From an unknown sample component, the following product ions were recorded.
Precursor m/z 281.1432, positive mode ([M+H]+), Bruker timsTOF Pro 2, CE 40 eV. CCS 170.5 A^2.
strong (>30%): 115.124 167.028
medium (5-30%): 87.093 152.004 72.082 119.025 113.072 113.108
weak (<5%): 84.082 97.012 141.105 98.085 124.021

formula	C13H20N4OS
smiles	N1(C(=O)Nc2ccnc(SC)c2)CCCN(C)CC1
